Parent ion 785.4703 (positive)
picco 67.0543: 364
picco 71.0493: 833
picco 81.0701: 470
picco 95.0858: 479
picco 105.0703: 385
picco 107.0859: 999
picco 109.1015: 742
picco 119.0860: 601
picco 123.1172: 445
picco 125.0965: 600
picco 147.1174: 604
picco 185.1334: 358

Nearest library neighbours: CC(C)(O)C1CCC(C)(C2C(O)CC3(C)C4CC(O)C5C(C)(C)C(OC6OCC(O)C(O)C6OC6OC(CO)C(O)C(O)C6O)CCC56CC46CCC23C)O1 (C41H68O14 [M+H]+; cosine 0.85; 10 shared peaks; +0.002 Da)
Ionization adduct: [M+H]+
What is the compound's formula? C41H68O14
Product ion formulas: 109.1015 C8H13+, 107.0859 C8H11+, 71.0493 C4H7O+
Number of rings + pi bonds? 8
Identity: Isoastragaloside IV
SMILES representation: CC1(C2C(O)CC3(C)C4CC(O)C5C(C)(C)C(OC6OCC(O)C(O)C6O)CCC56CC46CCC23C)CCC(C(C)(C)OC2OC(CO)C(O)C(O)C2O)O1
Which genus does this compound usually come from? Astragalus
Instrument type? Orbitrap ID-X
CE: 60% (normalized)
